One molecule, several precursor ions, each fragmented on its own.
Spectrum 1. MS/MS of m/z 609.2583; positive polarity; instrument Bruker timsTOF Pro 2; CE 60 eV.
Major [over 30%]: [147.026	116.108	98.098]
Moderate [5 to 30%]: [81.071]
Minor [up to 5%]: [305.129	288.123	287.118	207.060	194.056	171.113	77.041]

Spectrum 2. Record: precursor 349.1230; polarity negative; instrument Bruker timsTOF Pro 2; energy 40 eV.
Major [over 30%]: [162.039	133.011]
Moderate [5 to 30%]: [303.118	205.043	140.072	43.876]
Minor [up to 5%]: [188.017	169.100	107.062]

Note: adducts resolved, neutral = 304.1255 from 609.2583 as [2M+H]+, 304.1248 from 349.1230 as [M+HCOO]-.
Formula	C16H20N2O2S
Fragments	from the [M+HCOO]- precursor, 303.118 C16H19N2O2S-, 205.043 C10H9N2OS-, 162.039 C9H8NS-, 140.072 C7H10NO2-, 133.011 C8H5S-
Smiles	O=C(NCc1cc2ccccc2s1)NC1CCCC(O)C1
